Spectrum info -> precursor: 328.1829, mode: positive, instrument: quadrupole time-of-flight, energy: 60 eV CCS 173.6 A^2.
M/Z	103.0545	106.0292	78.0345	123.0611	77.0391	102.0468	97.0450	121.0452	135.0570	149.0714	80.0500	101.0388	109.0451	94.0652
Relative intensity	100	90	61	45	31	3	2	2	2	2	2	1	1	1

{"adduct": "[M+H]+", "neutral_mass": "327.1747", "precursor_ion": "C19H23FN3O+", "fragments": "123.0611 C8H8F+, 106.0292 C6H4NO+, 103.0545 C8H7+, 77.0391 C6H5+", "diagnostic_ions": "77.0391 = phenyl", "formula": "C19H22FN3O", "smiles": "O=C(c1ccncc1)N1CCCN(CCc2ccccc2F)CC1"}
